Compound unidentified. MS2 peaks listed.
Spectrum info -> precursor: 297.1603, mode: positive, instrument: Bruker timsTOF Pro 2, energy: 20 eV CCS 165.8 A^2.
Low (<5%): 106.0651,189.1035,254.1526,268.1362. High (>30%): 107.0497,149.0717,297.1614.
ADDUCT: [M+H]+
FORMULA: C18H20N2O2
GROUPS: lactam; phenol; aniline nitrogen; benzene ring
SMILES: CC(CCc1ccc(O)cc1)Nc1ccc2c(c1)C(=O)NC2
